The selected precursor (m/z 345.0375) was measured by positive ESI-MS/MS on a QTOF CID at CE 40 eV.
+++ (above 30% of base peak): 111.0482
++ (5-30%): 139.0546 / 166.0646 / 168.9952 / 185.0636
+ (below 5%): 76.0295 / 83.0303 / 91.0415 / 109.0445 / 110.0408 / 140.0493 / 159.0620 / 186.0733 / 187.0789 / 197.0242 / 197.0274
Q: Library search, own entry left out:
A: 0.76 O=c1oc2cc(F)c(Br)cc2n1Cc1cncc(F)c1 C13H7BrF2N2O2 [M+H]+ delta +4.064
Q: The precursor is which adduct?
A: [M+H]+
Q: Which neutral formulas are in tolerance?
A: C13H13FN2O4S2 (+0.4 ppm), C16H12N2O3S2 (+3.7 ppm), C10H18Cl2F3O3P (-6.0 ppm), C9H6F6N6S (+6.8 ppm); 136 CHNOPSFCl formulas within 10 ppm
Q: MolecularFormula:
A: C13H13FN2O4S2
Q: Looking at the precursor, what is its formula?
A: C13H14FN2O4S2+
Q: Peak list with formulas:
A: 110.0408 C6H5FN+
Q: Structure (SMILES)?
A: c1c(S(=O)(=O)NC)cccc1S(=O)(=O)Nc1ccccc1F
